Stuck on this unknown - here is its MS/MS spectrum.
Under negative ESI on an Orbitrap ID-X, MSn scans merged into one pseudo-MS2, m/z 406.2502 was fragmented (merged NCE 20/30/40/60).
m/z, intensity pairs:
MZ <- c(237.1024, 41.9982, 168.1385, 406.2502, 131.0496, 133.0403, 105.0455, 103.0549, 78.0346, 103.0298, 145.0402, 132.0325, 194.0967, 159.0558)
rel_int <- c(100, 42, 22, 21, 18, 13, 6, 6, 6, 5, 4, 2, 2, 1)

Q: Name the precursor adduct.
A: [M-H]-
Q: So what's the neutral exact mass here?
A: 407.2573
Q: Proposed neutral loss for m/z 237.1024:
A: C10H19NO
Q: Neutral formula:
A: C25H33N3O2
Q: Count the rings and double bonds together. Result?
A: 11
Q: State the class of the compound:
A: Carboxylic acids and derivatives
Q: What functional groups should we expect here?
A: amide, benzene ring, pyridine
Q: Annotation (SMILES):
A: CC(C)C1CCC(C(=O)NC(Cc2ccccc2)C(=O)NCc2cccnc2)CC1
Q: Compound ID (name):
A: trans-N-[(2R)-1-oxo-3-phenyl-1-(pyridin-3-ylmethylamino)propan-2-yl]-4-propan-2-ylcyclohexane-1-carboxamide
